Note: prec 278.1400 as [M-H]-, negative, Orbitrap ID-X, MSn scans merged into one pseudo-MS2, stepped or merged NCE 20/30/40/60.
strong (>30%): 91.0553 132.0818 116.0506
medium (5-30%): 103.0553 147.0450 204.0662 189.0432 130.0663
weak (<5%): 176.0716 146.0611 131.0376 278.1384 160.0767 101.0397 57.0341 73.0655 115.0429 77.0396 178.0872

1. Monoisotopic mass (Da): 279.1471
2. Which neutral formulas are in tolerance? C15H21NO4 (+0.8 ppm), C8H18F5N5 (-3.4 ppm), C16H17N5 (-4.0 ppm), C9H22N5O3P (+4.5 ppm); 8 CHNOPSFCl formulas within 5 ppm
3. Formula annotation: C15H21NO4
4. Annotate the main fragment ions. 204.0662 C11H10NO3-, 189.0432 C10H7NO3-, 147.0450 C9H7O2-, 132.0818 C9H10N-, 130.0663 C9H8N-, 116.0506 C8H6N-, 103.0553 C8H7-, 91.0553 C7H7-
5. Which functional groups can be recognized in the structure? carboxylic acid; carbamate; benzene ring
6. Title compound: Boc-N-Me-Phe-OH
7. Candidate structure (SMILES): c1ccc(CC(C(=O)O)N(C)C(=O)OC(C)(C)C)cc1
